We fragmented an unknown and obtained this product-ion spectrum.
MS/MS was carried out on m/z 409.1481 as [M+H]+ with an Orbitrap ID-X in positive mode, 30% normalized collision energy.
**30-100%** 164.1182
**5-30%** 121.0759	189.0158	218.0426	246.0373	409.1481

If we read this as [M+H]+, the neutral should be 409.1481 - 1.0073 = 408.1408 Da.
Accurate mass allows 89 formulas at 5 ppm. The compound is C19H19F3N4O3 (-0.2 ppm, 11 rings plus double bonds).
Subformula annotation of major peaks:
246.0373 C10H7F3NO3+, loss of C9H13N3
218.0426 C9H7F3NO2+, loss of C10H13N3O
189.0158 C8H4F3O2+, loss of C11H16N4O
164.1182 C9H14N3+, loss of C10H6F3NO3
121.0759 C7H9N2+, loss of C12H11F3N2O3
Cleaved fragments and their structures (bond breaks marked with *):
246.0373 *C(=O)CNC(=O)c1ccc(OC(F)(F)F)cc1
218.0426 *CNC(=O)c1ccc(OC(F)(F)F)cc1
189.0158 *C(=O)c1ccc(OC(F)(F)F)cc1
164.1182 *N1CCN(c2ccccn2)CC1
Top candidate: N-{2-OXO-2-[4-(PYRIDIN-2-YL)PIPERAZIN-1-YL]ETHYL}-4-(TRIFLUOROMETHOXY)BENZAMIDE, C19H19F3N4O3, SMILES O=C(NCC(=O)N1CCN(c2ccccn2)CC1)c1ccc(OC(F)(F)F)cc1
